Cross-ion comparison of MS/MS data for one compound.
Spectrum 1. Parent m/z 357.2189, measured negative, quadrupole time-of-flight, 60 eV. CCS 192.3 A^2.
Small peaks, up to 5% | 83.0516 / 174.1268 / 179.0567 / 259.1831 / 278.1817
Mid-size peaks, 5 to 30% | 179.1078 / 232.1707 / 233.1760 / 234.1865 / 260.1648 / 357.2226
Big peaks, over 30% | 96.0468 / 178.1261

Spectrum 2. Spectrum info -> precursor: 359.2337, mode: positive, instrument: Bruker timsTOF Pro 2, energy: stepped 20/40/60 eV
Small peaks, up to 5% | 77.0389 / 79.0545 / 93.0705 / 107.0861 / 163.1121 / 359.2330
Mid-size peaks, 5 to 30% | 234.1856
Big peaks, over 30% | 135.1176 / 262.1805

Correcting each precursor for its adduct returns 358.2262 from 357.2189 as [M-H]-; 358.2264 from 359.2337 as [M+H]+.
Candidate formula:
C21H30N2O3
Write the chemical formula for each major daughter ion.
from the [M+H]+ precursor, 262.1805 C16H24NO2+; 234.1856 C15H24NO+; 135.1176 C10H15+
What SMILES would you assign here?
CC(C)C(NC(=O)C12CC3CC(CC(C3)C1)C2)C(=O)NCc1ccoc1
